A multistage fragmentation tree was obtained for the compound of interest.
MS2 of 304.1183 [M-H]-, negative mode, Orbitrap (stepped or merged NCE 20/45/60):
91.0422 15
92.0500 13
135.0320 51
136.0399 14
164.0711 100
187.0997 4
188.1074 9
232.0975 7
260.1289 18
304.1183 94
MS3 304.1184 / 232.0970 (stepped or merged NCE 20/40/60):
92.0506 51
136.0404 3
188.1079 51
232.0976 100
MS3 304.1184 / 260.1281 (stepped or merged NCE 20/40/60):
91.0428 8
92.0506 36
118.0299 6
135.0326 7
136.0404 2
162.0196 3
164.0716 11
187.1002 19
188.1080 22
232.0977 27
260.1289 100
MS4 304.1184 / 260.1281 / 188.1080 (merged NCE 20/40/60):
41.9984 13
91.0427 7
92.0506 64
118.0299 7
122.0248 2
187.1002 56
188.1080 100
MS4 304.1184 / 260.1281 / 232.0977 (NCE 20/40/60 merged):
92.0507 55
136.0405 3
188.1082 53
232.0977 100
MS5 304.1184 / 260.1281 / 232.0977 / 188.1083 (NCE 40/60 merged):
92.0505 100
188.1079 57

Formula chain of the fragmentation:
C16H18NO5-, minus C3H4O2 gives C13H14NO3-
C16H18NO5-, minus CO2 gives C15H18NO3-, minus C3H4O2 gives C12H14NO-
C16H18NO5-, minus CO2 gives C15H18NO3-, minus C2H4 gives C13H14NO3-, minus CO2 gives C12H14NO-
1. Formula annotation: C16H19NO5
2. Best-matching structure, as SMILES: CCOC(=O)c1ccc(NC(=O)C2CCC(C(=O)O)C2)cc1
